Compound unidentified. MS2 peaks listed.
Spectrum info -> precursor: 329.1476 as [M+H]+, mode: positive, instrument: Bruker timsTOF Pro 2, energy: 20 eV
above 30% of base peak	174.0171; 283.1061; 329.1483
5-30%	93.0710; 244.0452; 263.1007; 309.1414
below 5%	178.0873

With [M+H]+ as the ion type, we get M = 329.1476 - 1.0073 = 328.1403.
Taking C16H19F3N2O2 from the 49 candidates at 10 ppm (+1.4 ppm error, RDBE 7).
Explaining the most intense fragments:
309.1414 C16H19F2N2O2+, loss of hydrogen fluoride (FH)
283.1061 C14H14F3N2O+, loss of ethanol (C2H6O)
174.0171 C7H3F3NO+, loss of C9H17NO
The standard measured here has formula C16H19F3N2O2 and structure CCOC1CC2(CCN(C(=O)c3cccnc3C(F)(F)F)C2)C1.
